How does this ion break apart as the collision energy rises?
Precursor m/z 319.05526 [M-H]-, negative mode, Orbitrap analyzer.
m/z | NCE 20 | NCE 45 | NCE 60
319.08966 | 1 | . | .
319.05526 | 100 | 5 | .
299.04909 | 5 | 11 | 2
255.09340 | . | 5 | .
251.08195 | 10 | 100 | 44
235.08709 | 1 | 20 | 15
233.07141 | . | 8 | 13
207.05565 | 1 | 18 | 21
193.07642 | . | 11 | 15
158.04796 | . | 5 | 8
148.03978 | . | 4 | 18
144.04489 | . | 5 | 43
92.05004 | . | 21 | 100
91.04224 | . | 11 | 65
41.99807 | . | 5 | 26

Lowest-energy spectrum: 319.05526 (C15H12FN2O3S-) on top. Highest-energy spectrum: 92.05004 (C6H6N-) on top.
Fragmentation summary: 299.04909 C15H11N2O3S-; 144.04489 C9H6NO-; 92.05004 C6H6N-; 91.04224 C6H5N-; 41.99807 CNO-
Suggest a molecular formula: C15H13FN2O3S
SMILES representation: O=C1CCc2cc(S(=O)(=O)Nc3ccccc3)c(F)cc2N1
